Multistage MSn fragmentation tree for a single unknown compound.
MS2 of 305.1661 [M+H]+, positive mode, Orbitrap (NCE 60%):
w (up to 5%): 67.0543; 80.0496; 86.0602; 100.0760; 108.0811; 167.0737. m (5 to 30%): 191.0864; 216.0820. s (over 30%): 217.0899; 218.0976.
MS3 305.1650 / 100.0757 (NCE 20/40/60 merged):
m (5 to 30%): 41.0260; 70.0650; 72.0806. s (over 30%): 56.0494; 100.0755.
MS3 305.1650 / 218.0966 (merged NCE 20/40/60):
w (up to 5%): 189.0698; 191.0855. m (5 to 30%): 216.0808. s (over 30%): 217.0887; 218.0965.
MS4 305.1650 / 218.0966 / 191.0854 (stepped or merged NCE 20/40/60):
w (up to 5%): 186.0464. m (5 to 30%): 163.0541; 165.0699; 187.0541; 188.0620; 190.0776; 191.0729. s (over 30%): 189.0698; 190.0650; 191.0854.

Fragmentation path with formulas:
C20H21N2O+, minus C15H11N gives C5H10NO+
C20H21N2O+, minus C4H9NO gives C16H12N+, minus CHN gives C15H11+
FORMULA	C20H20N2O
SMILES	C(#CCn1c2ccccc2c2ccccc21)CN1CCOCC1
